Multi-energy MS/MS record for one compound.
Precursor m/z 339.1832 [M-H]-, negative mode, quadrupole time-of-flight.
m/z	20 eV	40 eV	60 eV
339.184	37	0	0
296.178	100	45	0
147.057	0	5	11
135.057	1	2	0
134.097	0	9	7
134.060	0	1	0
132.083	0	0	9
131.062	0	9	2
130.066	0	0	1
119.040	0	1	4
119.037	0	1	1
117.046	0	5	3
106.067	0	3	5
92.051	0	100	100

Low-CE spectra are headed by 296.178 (C18H22N3O-); high-CE spectra are headed by 92.051 (C6H6N-).
Fragments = 296.178 C18H22N3O-, 147.057 C8H7N2O-, 92.051 C6H6N-
Formula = C19H24N4O2
Smiles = CCN(CCNC(=O)c1ccc(NC(N)=O)cc1)c1cccc(C)c1
